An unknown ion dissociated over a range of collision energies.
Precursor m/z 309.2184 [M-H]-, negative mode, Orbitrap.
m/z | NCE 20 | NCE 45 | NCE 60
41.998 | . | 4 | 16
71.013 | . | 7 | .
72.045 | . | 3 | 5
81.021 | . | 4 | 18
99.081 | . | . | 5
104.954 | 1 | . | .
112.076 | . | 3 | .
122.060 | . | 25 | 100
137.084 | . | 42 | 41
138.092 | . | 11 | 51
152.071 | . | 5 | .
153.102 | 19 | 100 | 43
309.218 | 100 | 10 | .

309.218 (C17H29N2O3-) dominates at low energy and 122.060 (C7H8NO-) at high energy.
Fragments: 153.102 C8H13N2O-; 138.092 C8H12NO-; 137.084 C8H11NO-; 122.060 C7H8NO-; 81.021 C4H3NO-; 41.998 CNO-
Formula: C17H30N2O3
Smiles: CCCCCC(O)CCC(=O)NNC1=CC(=O)CC(C)(C)C1
